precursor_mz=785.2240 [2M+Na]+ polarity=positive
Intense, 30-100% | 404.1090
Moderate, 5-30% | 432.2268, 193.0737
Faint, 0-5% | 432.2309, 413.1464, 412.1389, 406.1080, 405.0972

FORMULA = C17H23N3O3S2
PRECURSOR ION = C34H46N6NaO6S4+
SMILES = Cc1nc(CCNC(=O)c2ccc(S(=O)(=O)NC(C)(C)C)cc2)cs1
INSTRUMENT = Bruker timsTOF Pro 2
COLLISION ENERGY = 40 eV
CCS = 279.2
